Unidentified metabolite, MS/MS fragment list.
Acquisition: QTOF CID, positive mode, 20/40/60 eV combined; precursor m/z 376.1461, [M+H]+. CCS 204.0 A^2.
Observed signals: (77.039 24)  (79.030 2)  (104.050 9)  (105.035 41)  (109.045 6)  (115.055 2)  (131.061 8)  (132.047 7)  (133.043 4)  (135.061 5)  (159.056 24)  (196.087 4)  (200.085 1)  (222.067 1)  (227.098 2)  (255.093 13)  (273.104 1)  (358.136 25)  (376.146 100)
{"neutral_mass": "375.1383", "precursor_ion": "C22H19FN3O2+", "fragments": "358.136 C22H17FN3O+, 159.056 C9H7N2O+, 77.039 C6H5+", "neutral_losses": "H2O (water) to 358.136", "diagnostic_ions": "109.045 = fluorobenzyl; 77.039 = phenyl", "formula": "C22H18FN3O2", "rdbe": "15", "groups": "amide; benzene ring; pyridine; aryl fluoride", "smiles": "O=C(Nc1ccc(NC(=O)C2CC2c2ccc(F)cc2)cn1)c1ccccc1", "name": "N-{5-[(1R,2R)-2-(4-fluorophenyl)cyclopropaneamido]pyridin-2-yl}benzamide"}
